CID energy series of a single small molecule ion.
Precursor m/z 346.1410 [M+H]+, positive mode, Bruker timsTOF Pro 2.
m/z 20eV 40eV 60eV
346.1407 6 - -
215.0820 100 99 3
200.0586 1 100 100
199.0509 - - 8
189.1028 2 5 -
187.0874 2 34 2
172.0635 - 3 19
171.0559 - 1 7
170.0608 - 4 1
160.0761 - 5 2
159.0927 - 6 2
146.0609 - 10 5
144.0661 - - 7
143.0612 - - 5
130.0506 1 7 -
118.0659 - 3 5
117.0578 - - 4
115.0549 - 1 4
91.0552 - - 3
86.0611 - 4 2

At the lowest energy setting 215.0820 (C12H11N2O2+) is the base peak; at the highest, 200.0586 (C11H8N2O2+) is.
Formula	C17H19N3O5
Smiles	COc1ccccc1-c1nn(C)cc1C(=O)N1CCOC(C(=O)O)C1
Name	4-[3-(2-methoxyphenyl)-1-methyl-1H-pyrazole-4-carbonyl]morpholine-2-carboxylic acid
